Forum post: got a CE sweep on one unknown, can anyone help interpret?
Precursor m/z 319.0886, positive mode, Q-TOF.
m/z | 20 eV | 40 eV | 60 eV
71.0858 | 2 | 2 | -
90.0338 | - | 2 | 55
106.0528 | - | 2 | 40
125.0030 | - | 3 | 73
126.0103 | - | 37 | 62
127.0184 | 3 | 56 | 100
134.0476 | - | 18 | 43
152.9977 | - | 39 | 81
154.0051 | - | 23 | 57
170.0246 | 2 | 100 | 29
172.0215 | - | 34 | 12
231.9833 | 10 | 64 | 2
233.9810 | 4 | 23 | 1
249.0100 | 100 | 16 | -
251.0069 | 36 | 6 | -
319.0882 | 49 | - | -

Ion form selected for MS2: [M+H]+. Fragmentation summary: 249.0100 C8H10ClN2O3S+; 231.9833 C8H7ClNO3S+; 154.0051 C7H5ClNO+; 134.0476 C7H6N2O+; 126.0103 C6H5ClN+; 90.0338 C6H4N+. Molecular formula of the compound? C13H19ClN2O3S. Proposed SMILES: O=S(C)(=O)Nc1cc(C(=O)NC(C)C(C)C)ccc1Cl.
